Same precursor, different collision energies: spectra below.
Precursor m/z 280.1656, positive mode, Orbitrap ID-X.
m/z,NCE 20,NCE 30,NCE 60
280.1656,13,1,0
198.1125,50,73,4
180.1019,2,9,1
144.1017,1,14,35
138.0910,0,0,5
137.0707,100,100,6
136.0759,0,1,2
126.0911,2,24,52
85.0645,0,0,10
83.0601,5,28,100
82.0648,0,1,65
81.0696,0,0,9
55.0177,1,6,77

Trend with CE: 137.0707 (C7H9N2O+) dominant early, 83.0601 (C4H7N2+) dominant late.
State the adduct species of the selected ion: [M+H]+
Neutral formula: C14H21N3O3
Structure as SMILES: Cc1cnn(CCC(=O)N2CCC(CC(=O)O)CC2)c1
